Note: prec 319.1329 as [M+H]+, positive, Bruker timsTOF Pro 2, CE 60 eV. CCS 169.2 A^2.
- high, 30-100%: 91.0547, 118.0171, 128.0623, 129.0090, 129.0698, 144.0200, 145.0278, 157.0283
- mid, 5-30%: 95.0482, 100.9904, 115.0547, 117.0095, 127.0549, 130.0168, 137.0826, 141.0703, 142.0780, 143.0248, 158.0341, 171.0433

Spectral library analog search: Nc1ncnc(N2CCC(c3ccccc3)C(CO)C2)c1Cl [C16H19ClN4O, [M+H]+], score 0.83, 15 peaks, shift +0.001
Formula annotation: C16H19ClN4O
Main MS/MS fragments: 157.0283 C5H6ClN4+, 145.0278 C4H6ClN4+, 137.0826 C6H9N4+, 129.0698 C10H9+, 128.0623 C10H8+, 127.0549 C10H7+, 115.0547 C9H7+, 91.0547 C7H7+
Write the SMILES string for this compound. Nc1ncnc(N2CCCC(CO)(c3ccccc3)C2)c1Cl
